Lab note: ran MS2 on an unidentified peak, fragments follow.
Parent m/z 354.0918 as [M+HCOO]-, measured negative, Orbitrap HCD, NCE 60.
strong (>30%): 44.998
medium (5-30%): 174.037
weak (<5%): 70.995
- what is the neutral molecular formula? C17H15N3OS
- Write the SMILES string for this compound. n1c(C)csc1-c1ccc(CNC(=O)c2cccnc2)cc1
- Identified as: N-{[4-(4-METHYL-1,3-THIAZOL-2-YL)PHENYL]METHYL}PYRIDINE-3-CARBOXAMIDE
